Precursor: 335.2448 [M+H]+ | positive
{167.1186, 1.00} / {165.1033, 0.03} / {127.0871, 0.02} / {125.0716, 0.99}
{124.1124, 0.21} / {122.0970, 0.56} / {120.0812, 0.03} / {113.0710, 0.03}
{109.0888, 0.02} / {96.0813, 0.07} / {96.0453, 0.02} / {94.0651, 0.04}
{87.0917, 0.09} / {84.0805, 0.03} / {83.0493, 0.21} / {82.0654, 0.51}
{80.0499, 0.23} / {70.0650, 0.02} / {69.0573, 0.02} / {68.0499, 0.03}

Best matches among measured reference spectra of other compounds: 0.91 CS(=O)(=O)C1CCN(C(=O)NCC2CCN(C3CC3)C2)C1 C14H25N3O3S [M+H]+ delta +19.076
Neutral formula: C18H30N4O2
Label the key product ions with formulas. 167.1186 C9H15N2O+, 125.0716 C6H9N2O+, 122.0970 C8H12N+
Sum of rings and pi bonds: 6
Structure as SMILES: CC1CC1C(=O)N1CCN(C(=O)NCC2CCN(C3CC3)C2)CC1
Instrument: Bruker timsTOF Pro 2
Which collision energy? 60 eV
Collision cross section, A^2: 177.2
